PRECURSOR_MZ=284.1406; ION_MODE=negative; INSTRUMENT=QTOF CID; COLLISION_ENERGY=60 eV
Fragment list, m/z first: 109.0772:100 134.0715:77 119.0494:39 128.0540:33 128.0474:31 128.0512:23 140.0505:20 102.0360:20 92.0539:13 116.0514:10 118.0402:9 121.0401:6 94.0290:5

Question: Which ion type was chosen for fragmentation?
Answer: [M-H]-
Question: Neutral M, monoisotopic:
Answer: 285.1477
Question: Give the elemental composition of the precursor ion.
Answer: C16H18N3O2-
Question: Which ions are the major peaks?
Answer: 140.0505 C10H6N-; 134.0715 C7H8N3-; 128.0512 C9H6N-; 119.0494 C8H7O-; 109.0772 C6H9N2-
Question: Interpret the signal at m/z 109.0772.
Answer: C6H9N2-
Question: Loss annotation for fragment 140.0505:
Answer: C6H12N2O2
Question: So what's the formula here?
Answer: C16H19N3O2
Question: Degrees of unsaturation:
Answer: 9
Question: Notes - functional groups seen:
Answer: amide, alcohol, benzene ring, pyrazole
Question: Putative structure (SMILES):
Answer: OC1Cc2ccccc2C1NC(=O)c1cc(C(C)C)[nH]n1
